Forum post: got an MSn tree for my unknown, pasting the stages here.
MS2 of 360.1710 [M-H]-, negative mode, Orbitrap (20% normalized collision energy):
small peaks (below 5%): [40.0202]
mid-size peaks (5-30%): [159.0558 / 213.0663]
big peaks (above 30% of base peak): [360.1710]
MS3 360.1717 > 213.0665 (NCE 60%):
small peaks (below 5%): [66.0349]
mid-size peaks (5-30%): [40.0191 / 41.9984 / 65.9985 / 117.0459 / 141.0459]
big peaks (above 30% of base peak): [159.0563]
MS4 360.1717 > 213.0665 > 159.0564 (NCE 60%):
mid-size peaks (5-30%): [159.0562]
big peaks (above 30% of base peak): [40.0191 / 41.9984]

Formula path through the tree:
C22H22N3O2- -(C10H13N)-> C12H9N2O2- -(C3H2O)-> C9H7N2O-
Question: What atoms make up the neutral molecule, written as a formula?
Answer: C22H23N3O2
Question: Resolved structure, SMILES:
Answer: c1cccc2c1C(C)CN(C(=O)CCCc1nc3ccccc3c(=O)[nH]1)C2
